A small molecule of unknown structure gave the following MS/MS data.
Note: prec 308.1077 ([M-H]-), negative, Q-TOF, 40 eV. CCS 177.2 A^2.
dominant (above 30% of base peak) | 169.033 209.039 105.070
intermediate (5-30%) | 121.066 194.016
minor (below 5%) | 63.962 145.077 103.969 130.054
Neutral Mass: 309.1147
Formula: C14H19N3O3S
Rdbe: 7
Groups: sulfonamide; benzene ring
Smiles: CCc1ccc(S(=O)(=O)Nc2noc(C(C)(C)C)n2)cc1
